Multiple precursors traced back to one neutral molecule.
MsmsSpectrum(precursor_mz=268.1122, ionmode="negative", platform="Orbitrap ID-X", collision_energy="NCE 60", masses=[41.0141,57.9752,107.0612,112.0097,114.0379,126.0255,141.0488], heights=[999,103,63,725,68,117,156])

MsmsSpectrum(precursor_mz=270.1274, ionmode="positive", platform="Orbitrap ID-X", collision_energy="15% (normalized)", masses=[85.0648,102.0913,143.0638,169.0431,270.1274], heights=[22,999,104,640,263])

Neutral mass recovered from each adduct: 269.1195 from 268.1122 as [M-H]-, 269.1201 from 270.1274 as [M+H]+.
Identify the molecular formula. C12H19N3O2S
Fragment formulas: from the [M+H]+ precursor, 169.0431 C7H9N2OS+, 143.0638 C6H11N2S+, 102.0913 C5H12NO+
Q: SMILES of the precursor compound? CCc1nc(NC(=O)NCC2CCCO2)sc1C
